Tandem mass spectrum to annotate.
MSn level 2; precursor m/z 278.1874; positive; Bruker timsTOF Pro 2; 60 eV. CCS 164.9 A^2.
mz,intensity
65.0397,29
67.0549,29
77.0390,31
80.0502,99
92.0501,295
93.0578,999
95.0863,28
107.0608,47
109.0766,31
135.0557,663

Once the [M+H]+ adduct is accounted for, M = 278.1874 - 1.0073 = 277.1801 Da.
Neutral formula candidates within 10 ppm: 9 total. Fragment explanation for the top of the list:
C8H23N9S +1.5 ppm, 54%
C15H23N3O2 +4.0 ppm, 100%
C10H21F2N7 -9.1 ppm, 54%
Highest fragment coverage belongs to C15H23N3O2, which deviates by +4.0 ppm and has RDBE 6.
Interpretation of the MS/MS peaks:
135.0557 C7H7N2O+, loss of C8H17NO
109.0766 C6H9N2+, loss of C9H15NO2
107.0608 C6H7N2+, loss of C9H17NO2
93.0578 C6H7N+, loss of C9H17N2O2
92.0501 C6H6N+, loss of C9H18N2O2
80.0502 C5H6N+, loss of C10H18N2O2
77.0390 C6H5+, loss of C9H19N3O2
Interpreted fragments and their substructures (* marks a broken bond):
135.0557 *C(=O)NCc1cccnc1
109.0766 *NCc1cccnc1
107.0608 *NCc1cccnc1
93.0578 *Cc1cccnc1
Identified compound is 3-{[1-(2-methoxyethyl)cyclobutyl]methyl}-1-[(pyridin-3-yl)methyl]urea; C15H23N3O2; COCCC1(CNC(=O)NCc2cccnc2)CCC1
